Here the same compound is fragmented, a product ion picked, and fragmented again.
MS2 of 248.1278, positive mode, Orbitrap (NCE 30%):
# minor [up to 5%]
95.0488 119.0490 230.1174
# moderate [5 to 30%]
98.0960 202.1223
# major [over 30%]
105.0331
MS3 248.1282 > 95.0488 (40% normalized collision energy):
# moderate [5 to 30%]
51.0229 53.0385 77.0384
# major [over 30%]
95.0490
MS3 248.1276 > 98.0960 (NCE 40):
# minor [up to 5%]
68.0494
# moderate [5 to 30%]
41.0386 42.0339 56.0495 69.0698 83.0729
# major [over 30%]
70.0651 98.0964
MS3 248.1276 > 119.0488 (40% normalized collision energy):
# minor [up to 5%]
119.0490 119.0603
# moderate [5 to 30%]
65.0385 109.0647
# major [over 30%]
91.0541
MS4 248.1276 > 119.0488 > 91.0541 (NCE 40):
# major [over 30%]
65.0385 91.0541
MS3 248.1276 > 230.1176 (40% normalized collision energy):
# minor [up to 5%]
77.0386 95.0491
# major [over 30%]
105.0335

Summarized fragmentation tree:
C14H18NO3+ -(C8H11NO2)-> C6H7O+
C14H18NO3+ -(C8H6O3)-> C6H12N+
C14H18NO3+ -(C6H11NO2)-> C8H7O+ -(CO)-> C7H7+
C14H18NO3+ -(H2O)-> C14H16NO2+
{"adduct": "[M+H]+", "formula": "C14H17NO3", "smiles": "C1CCC(C)(C(=O)O)CN1C(=O)c1ccccc1"}
